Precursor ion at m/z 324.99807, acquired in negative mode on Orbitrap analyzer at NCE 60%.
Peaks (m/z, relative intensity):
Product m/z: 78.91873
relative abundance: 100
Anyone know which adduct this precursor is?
[M-H]-
Empirical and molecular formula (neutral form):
C16H11BrN2O
Give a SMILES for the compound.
c1ccc(NC(=O)c2ccccc2Br)c2cccnc12
So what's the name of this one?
2-bromo-N-quinolin-5-ylbenzamide
